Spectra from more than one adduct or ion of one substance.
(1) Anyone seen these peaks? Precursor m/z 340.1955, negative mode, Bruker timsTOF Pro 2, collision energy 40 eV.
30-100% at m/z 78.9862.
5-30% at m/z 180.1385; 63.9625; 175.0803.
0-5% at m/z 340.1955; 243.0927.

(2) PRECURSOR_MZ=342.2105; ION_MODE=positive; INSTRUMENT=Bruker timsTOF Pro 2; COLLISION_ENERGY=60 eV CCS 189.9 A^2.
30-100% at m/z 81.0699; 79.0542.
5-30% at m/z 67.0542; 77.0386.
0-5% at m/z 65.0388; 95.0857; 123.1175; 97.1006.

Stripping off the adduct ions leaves 341.2028 from 340.1955 as [M-H]-; 341.2032 from 342.2105 as [M+H]+.
Question: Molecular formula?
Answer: C18H31NO3S
Question: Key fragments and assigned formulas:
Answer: from the [M-H]- precursor, 180.1385 C11H18NO-, 175.0803 C8H15O2S-, 78.9862 CH3O2S-, 63.9625 O2S-
Question: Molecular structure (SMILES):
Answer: CC(NC(=O)CS(=O)(=O)CC1CCCCC1)C1CC2CCC1C2
Question: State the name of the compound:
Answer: N-(1-{bicyclo[2.2.1]heptan-2-yl}ethyl)-2-cyclohexylmethanesulfonylacetamide
